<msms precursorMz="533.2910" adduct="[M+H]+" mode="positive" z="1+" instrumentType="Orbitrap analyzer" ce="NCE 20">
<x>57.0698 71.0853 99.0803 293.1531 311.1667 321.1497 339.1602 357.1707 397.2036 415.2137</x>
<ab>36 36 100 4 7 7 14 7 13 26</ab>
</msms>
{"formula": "C30H41FO7", "groups": "ester; ketone; alcohol; steroid-type tetracycle", "smiles": "C12CCC3=CC(=O)C=CC3(C)C1(F)C(O)CC1(C)C2CC2OC(C)(C)OC21C(=O)COC(=O)CC(C)(C)C", "name": "Triamcinolone hexacetonide"}
